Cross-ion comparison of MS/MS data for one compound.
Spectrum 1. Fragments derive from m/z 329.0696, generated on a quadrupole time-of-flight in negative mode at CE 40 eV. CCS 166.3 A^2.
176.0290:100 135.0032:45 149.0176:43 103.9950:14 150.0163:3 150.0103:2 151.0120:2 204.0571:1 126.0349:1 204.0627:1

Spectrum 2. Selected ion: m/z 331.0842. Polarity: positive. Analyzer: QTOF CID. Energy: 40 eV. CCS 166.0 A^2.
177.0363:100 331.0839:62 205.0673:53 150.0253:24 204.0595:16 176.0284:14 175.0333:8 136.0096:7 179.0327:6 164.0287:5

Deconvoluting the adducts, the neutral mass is 330.0769 from 329.0696 as [M-H]-; 330.0769 from 331.0842 as [M+H]+.
Which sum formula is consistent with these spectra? C13H13F3N4OS
Can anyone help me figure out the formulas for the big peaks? from the [M-H]- precursor, 176.0290 C8H6N3S-; 149.0176 C7H5N2S-; 103.9950 C3F2NO-
Proposed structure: O=C(NCC(F)(F)F)C1CCCN1c1ncnc2ccsc12
